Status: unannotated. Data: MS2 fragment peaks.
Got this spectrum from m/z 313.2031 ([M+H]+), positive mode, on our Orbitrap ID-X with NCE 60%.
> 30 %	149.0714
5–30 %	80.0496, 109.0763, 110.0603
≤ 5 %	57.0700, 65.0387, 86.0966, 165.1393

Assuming [M+H]+, what neutral mass results? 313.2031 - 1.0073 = 312.1958 Da.
11 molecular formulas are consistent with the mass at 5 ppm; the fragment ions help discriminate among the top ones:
C15H25FN4O2 -1.1 ppm, 100%
C18H24N4O +2.6 ppm, 100%
C16H29N2O2P -2.7 ppm, 100%
C8H25FN10S -3.3 ppm, 6%
C17H29ClN2O -3.3 ppm, 26%
Rather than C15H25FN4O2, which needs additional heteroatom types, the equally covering C18H24N4O is selected (+2.6 ppm, RDBE 9).
Product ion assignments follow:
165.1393 C10H17N2+, loss of C8H8N2O
149.0714 C8H9N2O+, loss of C10H16N2
110.0603 C6H8NO+, loss of C12H17N3
109.0763 C6H9N2+, loss of C12H16N2O
80.0496 C5H6N+, loss of C13H19N3O
57.0700 C4H9+, loss of C14H16N4O; butyl cation
Which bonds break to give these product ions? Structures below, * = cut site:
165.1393 *N(Cc1ccccn1)CC(C)C
149.0714 *C(=O)Nc1cc(C)nc(C)c1
110.0603 *CN(CC(C)C)C(*)=O
80.0496 *c1ccccn1
Output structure Cc1cc(NC(=O)N(Cc2ccccn2)CC(C)C)cc(C)n1, formula C18H24N4O.
